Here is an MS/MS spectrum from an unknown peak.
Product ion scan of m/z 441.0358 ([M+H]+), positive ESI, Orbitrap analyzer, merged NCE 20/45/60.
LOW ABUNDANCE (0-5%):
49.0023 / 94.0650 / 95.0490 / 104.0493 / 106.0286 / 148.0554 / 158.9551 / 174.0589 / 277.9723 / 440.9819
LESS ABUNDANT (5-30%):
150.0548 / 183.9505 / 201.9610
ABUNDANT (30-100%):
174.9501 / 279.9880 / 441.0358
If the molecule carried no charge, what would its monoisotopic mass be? 440.0284
Elemental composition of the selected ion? C20H15BrFN4O2+
What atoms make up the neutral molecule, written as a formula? C20H14BrFN4O2
Output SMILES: Fc1ccc(-c2nc3cnc(Br)cn3c2Nc2ccc3c(c2)OCCO3)cc1
